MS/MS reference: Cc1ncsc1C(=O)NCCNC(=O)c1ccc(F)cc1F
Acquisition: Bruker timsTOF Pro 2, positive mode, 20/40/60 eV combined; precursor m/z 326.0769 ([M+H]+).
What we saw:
strong (>30%): 141.016 [C7H3F2O+] 126.002
medium (5-30%): 326.077 [C14H14F2N3O2S+] 184.058 [C9H8F2NO+] 183.074 [C9H9F2N2+] 169.044 168.060 127.998 113.021 [C6H3F2+] 100.022 [C4H6NS+] 98.007 70.996
CCS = 175.2
